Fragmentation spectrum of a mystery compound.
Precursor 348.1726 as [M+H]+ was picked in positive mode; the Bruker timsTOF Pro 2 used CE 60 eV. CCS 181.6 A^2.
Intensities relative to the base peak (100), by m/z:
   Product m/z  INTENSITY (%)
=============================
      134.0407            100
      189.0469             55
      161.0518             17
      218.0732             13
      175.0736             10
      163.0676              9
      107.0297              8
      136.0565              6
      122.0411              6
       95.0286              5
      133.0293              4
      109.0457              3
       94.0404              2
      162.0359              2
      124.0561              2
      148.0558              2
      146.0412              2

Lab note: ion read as [M+H]+, so M = 348.1726 - 1.0073 = 347.1653 Da.
Only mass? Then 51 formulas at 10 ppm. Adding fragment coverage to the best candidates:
C18H22FN3O3 +2.3 ppm, 93%
C16H19F2N7 -4.8 ppm, 67%
C18H22F5N -5.5 ppm, 60%
C13H25N5O4S +7.5 ppm, 78%
Under C18H22FN3O3, m/z 109.0457 reads as C7H6F+; under C13H25N5O4S it has no valid formula.
C18H22FN3O3 accounts for the largest share of fragment intensity and is selected (+2.3 ppm, RDBE 9).
Proposed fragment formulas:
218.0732 C11H9FN3O+, loss of C7H14O2
189.0469 C10H6FN2O+, loss of C8H17NO2
163.0676 C9H8FN2+, loss of C9H15NO3
161.0518 C9H6FN2+, loss of C9H17NO3
95.0286 C6H4F+, loss of C12H19N3O3
So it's COCC1CN(C(=O)c2cncn2-c2ccc(F)cc2)CC(C)(C)O1, which fits C18H22FN3O3.
